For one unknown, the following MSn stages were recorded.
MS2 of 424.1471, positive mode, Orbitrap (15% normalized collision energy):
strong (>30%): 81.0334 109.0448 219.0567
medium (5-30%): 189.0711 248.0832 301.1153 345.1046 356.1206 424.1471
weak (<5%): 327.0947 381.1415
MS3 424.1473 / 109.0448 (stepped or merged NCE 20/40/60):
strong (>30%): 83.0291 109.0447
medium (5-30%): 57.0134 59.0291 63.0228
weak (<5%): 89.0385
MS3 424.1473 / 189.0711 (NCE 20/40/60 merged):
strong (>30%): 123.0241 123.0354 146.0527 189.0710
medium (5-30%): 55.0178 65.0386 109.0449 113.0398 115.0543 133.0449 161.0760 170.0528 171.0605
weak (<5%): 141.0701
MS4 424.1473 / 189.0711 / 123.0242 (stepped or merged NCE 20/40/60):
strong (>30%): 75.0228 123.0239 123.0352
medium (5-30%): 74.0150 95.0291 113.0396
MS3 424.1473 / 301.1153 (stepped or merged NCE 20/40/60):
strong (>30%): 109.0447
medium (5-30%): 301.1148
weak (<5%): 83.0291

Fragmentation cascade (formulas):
C23H20F2N3O3+, minus C16H14FN3O3 gives C7H6F+
C23H20F2N3O3+, minus C6H5NO2 gives C17H15F2N2O+
1. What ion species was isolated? [M+H]+
2. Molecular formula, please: C23H19F2N3O3
3. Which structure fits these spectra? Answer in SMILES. O=C(NCc1ccco1)c1cn(Cc2ccc(F)cc2)nc1OCc1ccc(F)cc1
